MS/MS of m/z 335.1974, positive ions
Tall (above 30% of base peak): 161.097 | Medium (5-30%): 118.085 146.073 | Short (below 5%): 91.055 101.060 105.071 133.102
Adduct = [M+H]+
Neutral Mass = 334.1893
Formula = C18H26N2O4
Groups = amide, benzene ring
Smiles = c1(C(C)(C)C)ccc(C(=O)NCC(=O)NCC2OCCCO2)cc1
Instrument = Bruker timsTOF Pro 2
Collision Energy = 40 eV
Ccs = 193.1
